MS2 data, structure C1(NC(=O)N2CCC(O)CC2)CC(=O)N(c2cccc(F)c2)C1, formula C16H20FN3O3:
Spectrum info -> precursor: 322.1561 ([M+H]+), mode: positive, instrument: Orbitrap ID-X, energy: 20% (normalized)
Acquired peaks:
Large (> 30 %): 178.066 [C10H9FNO+], 145.097 [C6H13N2O2+], 322.156 [C16H21FN3O3+], 128.070 [C6H10NO2+]
Medium (5–30 %): 102.091 [C5H12NO+], 84.081 [C5H10N+]
Small (≤ 5 %): 127.087 [C6H11N2O+], 195.093 [C10H12FN2O+]
